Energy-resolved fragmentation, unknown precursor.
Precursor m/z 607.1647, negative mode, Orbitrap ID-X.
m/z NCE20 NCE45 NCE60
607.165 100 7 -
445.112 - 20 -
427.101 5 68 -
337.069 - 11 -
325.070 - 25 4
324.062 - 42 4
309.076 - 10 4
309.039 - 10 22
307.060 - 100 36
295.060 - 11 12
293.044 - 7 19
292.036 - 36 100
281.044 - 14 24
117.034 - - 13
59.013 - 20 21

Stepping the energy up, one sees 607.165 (C28H31O15-) lose its lead to 292.036 (C17H8O5-).
How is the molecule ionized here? [M-H]-. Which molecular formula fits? C28H32O15. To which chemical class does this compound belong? Phenylpropanoids and polyketides > Flavonoids > Flavonoid glycosides. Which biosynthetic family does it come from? Shikimates and Phenylpropanoids / Flavonoids. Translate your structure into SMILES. O(C1OC(CO)C(O)C(O)C1O)C1C(c2c(OC)cc3oc(-c4ccc(O)cc4)cc(=O)c3c2O)OC(CO)C(O)C1O. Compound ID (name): Spinosin.
